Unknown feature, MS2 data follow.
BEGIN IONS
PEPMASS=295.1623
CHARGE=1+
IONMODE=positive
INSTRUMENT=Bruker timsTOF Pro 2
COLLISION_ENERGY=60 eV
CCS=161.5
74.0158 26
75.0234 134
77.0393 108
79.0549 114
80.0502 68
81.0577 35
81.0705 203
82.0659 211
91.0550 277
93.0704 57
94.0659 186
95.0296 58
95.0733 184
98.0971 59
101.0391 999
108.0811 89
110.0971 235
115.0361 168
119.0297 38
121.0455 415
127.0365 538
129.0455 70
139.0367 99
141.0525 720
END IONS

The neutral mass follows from [M+H]+ as 295.1623 - 1.0073 = 294.1550 Da.
Candidates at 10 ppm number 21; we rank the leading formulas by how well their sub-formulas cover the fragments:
C16H20F2N2O +2.2 ppm, 100%
C11H18N8O2 -0.8 ppm, 87%
C16H23FN2S -5.4 ppm, 70%
C19H19FN2 +6.1 ppm, 70%
Under C16H20F2N2O, m/z 95.0296 reads as C6H4F+; under C11H18N8O2 it has no valid formula.
Given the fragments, C16H20F2N2O is the most plausible formula (+2.2 ppm; RDBE 7).
How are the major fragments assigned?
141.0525 C8H7F2+, loss of C8H14N2O
127.0365 C7H5F2+, loss of C9H16N2O
115.0361 C6H5F2+, loss of C10H16N2O
110.0971 C7H12N+, loss of C9H9F2NO
101.0391 C8H5+, loss of C8H16F2N2O
95.0733 C6H9N+, loss of C10H12F2NO
82.0659 C5H8N+, loss of C11H13F2NO
81.0705 C6H9+, loss of C10H12F2N2O
75.0234 C6H3+, loss of C10H18F2N2O
Observed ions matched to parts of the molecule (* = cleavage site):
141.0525 *CCc1cccc(F)c1F
127.0365 *Cc1cccc(F)c1F
115.0361 *c1cccc(F)c1F
110.0971 *C1CC12CCNCC2
The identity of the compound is O=C(CCc1cccc(F)c1F)NC1CC12CCNCC2, formula C16H20F2N2O.
